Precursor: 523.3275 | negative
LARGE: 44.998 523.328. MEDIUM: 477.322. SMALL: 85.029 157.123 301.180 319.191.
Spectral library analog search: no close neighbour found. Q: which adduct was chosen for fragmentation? [M+HCOO]-. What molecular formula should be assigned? C28H46O6. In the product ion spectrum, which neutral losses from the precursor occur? CH2O2 (formic acid from the adduct) to 477.322. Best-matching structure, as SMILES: CC(C)C(C)CC(O)C(C)(O)C1CCC2(O)C3=CC(=O)C4CC(O)C(O)CC4(C)C3CCC12C. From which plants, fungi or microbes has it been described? Polyporus umbellatus. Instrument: Orbitrap ID-X. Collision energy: stepped or merged NCE 20/30/60.
